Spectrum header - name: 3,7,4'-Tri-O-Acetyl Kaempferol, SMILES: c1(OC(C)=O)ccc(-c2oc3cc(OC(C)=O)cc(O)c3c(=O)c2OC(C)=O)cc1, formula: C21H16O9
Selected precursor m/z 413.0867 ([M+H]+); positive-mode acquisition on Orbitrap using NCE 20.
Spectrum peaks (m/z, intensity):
0-5%: 287.0560
30-100%: 329.0656 [C17H13O7+], 371.0757 [C19H15O8+]
